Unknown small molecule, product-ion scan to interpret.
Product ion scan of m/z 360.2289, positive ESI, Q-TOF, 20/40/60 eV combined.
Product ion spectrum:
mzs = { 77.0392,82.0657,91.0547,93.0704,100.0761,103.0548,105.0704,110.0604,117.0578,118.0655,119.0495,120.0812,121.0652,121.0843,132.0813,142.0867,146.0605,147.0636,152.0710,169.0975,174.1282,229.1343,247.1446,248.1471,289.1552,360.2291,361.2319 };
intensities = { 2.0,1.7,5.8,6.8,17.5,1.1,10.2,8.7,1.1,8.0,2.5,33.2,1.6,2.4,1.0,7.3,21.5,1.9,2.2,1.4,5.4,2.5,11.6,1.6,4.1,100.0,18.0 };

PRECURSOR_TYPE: [M+H]+. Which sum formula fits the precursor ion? C20H30N3O3+. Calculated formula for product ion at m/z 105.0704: C8H9+. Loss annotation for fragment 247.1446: C6H11NO. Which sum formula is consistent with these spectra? C20H29N3O3. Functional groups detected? amide; alcohol; tertiary amine; benzene ring; piperidine; pyrrolidine. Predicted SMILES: CC(=O)N1CCCC(O)(C(=O)NCc2ccccc2CN2CCCC2)C1.
